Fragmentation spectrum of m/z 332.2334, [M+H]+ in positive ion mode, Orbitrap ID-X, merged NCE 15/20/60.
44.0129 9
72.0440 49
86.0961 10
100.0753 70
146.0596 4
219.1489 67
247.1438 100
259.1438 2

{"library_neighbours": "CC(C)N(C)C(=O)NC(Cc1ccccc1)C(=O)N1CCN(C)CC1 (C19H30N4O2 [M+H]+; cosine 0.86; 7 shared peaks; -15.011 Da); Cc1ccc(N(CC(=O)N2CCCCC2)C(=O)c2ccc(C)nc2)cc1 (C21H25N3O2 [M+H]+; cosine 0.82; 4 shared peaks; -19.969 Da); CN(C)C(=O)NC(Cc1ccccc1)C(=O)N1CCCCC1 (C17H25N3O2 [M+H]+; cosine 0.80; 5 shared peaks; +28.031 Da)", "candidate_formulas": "C19H29N3O2 (+0.4 ppm), C9H27F2N9O2 (+1.6 ppm), C16H30FN3O3 (-3.0 ppm), C17H34NO3P (-4.5 ppm); 7 CHNOPSFCl formulas within 5 ppm", "formula": "C19H29N3O2", "fragments": "247.1438 C14H19N2O2+, 219.1489 C13H19N2O+, 100.0753 C5H10NO+", "neutral_losses": "C5H11N (piperidine) to 247.1438", "smiles": "CCN(CC)C(=O)NC(Cc1ccccc1)C(=O)N1CCCCC1"}
